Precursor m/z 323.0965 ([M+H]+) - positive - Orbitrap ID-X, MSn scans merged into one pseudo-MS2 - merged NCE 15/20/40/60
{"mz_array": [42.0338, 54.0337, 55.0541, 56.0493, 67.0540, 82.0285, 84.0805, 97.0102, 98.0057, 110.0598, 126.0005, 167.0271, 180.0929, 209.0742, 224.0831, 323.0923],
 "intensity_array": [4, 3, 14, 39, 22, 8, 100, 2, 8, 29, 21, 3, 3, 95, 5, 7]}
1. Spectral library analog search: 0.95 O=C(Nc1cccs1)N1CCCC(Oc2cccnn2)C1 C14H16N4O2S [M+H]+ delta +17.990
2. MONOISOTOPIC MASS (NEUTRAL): 322.0900
3. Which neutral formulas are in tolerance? C11H13F3N4O4 (+1.0 ppm), C17H14N4OS (+1.2 ppm), C14H15FN4O2S (-2.3 ppm); 32 CHNOPSFCl formulas within 5 ppm
4. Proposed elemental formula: C14H15FN4O2S
5. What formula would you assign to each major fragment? 209.0742 C10H13N2OS+, 110.0598 C6H8NO+, 84.0805 C5H10N+, 67.0540 C5H7+, 56.0493 C3H6N+
6. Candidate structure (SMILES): O=C(Nc1cccs1)N1CCCC(Oc2ncc(F)cn2)C1
